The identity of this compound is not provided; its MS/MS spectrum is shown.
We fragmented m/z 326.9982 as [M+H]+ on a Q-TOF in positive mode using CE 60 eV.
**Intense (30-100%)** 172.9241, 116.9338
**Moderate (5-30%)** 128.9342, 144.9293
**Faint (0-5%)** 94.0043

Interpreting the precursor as [M+H]+ gives M = 326.9982 - 1.0073, i.e. 325.9909 Da.
The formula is C12H11BrN2O4 (+2.2 ppm, RDBE 8).
Given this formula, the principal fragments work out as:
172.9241 C5H2BrO2+, loss of C7H10N2O2
144.9293 C4H2BrO+, loss of C8H10N2O3
128.9342 C4H2Br+, loss of C8H10N2O4
116.9338 C3H2Br+, loss of C9H10N2O4
Suggested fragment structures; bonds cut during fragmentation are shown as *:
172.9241 *C(=O)c1occc1Br
144.9293 *c1occc1Br
The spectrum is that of 3-bromo-N-cyclopropyl-N-(2,5-dioxopyrrolidin-3-yl)furan-2-carboxamide, C12H11BrN2O4, SMILES O=C1CC(N(C(=O)c2occc2Br)C2CC2)C(=O)N1.
